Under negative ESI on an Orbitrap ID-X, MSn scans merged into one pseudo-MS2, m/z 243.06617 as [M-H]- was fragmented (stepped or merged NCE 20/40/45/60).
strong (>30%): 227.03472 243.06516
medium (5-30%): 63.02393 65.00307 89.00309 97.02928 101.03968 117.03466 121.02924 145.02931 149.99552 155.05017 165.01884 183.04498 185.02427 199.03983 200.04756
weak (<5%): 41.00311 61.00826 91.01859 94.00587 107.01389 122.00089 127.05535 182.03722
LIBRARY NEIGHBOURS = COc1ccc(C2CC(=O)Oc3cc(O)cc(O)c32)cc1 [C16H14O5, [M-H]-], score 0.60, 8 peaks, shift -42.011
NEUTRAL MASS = 244.0736
FORMULA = C14H12O4
PRECURSOR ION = C14H11O4-
CLASS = Benzene and substituted derivatives
GROUPS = ketone, phenol, methoxy, benzene ring
NAME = Cotoin
SMILES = COc1cc(O)c(C(=O)c2ccccc2)c(O)c1
REPORTED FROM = Garcinia virgata
